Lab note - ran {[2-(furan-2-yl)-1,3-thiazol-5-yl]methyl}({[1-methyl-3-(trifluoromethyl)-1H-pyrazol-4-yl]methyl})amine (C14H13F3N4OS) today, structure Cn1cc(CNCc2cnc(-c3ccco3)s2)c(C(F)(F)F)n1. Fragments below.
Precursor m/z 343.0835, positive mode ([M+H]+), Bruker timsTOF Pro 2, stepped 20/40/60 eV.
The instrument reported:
big peaks: m/z 124.0224 / 152.0172 [C7H6NOS+] / 163.0486 [C6H6F3N2+] / 164.0172 [C8H6NOS+] / 343.0847 [C14H14F3N4OS+]
mid-size peaks: m/z 80.0502 / 123.0142
small peaks: m/z 97.0118
